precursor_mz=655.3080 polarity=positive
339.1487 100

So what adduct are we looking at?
[2M+Na]+
Which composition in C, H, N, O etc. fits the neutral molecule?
C18H21FN2O2
Which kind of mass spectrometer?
Bruker timsTOF Pro 2
CE:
20 eV
Collision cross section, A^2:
272.2
